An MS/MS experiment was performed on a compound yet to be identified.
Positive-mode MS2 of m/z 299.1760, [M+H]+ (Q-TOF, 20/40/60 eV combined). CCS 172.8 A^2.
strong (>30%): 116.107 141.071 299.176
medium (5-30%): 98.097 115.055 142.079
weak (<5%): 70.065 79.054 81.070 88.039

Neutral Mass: 298.1681
Fragments: 142.079 C11H10+; 141.071 C11H9+; 116.107 C6H14NO+; 98.097 C6H12N+
Formula: C18H22N2O2
Rdbe: 9
Name: 3-(hydroxymethyl)-N-[(naphthalen-2-yl)methyl]piperidine-1-carboxamide
Smiles: O=C(NCc1ccc2ccccc2c1)N1CCCC(CO)C1
